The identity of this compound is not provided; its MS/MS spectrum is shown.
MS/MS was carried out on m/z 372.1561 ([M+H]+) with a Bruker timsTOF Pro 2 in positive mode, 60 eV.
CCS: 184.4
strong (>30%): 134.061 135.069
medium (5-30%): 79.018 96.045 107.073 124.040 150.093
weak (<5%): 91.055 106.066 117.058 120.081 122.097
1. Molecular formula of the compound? C19H21N3O5
2. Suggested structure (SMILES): COc1ccc(C)cc1N1CC(C(=O)NCc2ccc(C(N)=O)o2)CC1=O
